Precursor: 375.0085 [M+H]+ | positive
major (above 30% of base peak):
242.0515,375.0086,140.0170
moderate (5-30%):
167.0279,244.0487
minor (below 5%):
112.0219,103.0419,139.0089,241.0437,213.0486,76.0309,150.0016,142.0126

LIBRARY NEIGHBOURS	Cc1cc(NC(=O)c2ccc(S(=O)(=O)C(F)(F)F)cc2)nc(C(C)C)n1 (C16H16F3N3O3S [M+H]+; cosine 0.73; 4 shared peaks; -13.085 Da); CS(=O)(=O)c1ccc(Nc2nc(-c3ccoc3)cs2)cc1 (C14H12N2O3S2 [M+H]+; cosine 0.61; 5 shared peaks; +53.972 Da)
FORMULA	C14H9F3N2O3S2
FRAGMENTS	242.0515 C13H10N2OS+, 167.0279 C7H7N2OS+
NAME	7-methyl-4-(4-trifluoromethanesulfonylphenoxy)thieno[3,2-d]pyrimidine
SMILES	Cc1csc2c(Oc3ccc(S(=O)(=O)C(F)(F)F)cc3)ncnc12
INSTRUMENT	Bruker timsTOF Pro 2
COLLISION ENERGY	20/40/60 eV combined
CCS	183.3
